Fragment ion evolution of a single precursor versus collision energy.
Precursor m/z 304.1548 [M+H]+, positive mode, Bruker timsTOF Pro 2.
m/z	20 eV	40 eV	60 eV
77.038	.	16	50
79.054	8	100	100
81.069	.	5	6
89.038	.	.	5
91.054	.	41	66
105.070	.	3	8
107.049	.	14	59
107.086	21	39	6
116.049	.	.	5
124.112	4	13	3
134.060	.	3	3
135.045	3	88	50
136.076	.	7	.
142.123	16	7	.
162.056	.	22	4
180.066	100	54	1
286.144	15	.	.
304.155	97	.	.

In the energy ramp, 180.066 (C9H10NO3+) starts as the base peak and 79.054 (C6H7+) ends as it.
- Which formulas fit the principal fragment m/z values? 286.144 C17H20NO3+, 180.066 C9H10NO3+, 162.056 C9H8NO2+, 142.123 C8H16NO+, 135.045 C8H7O2+, 124.112 C8H14N+, 107.086 C8H11+, 107.049 C7H7O+
- Formula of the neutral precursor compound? C17H21NO4
- Which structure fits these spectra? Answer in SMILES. O=C(Cc1ccc(C(=O)O)cc1)NC1CC2CCC(C1)C2O
